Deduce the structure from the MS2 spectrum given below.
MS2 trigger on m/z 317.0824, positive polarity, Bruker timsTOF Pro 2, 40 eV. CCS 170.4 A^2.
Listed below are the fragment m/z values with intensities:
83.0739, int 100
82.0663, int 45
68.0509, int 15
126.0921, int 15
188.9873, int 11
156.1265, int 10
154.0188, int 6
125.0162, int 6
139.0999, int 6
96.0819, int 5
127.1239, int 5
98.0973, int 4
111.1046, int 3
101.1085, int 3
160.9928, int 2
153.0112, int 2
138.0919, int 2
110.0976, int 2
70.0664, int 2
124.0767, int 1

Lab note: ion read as [M+H]+, so M = 317.0824 - 1.0073 = 316.0751 Da.
Within 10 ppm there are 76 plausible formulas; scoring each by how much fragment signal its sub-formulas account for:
C8H15F2N4O5P +1.0 ppm, 89%
C14H18Cl2N2O2 +1.9 ppm, 93%
C13H18ClN2O3P +2.4 ppm, 93%
Coverage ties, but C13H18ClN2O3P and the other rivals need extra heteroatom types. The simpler C14H18Cl2N2O2 is right (+1.9 ppm; RDBE 6).
Key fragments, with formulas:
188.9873 C8H7Cl2O+, loss of C6H12N2O
156.1265 C8H16N2O+, loss of C6H3Cl2O
126.0921 C7H12NO+, loss of C7H7Cl2NO
125.0162 C7H6Cl+, loss of C7H13ClN2O2; chlorobenzyl
83.0739 C5H9N+, loss of C9H10Cl2NO2
82.0663 C5H8N+, loss of C9H11Cl2NO2
68.0509 C4H6N+, loss of C10H13Cl2NO2
Fragment-to-structure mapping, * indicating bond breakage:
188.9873 *C(C)Oc1ccc(Cl)cc1Cl
156.1265 *C(C)C(=O)N1CCC(CN)C1
126.0921 *C1CCN(C(=O)C(*)C)C1
83.0739 *CC1CCN(*)C1
Pretty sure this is 1-[3-(aminomethyl)pyrrolidin-1-yl]-2-(2,4-dichlorophenoxy)propan-1-one, C14H18Cl2N2O2, SMILES CC(Oc1ccc(Cl)cc1Cl)C(=O)N1CCC(CN)C1.
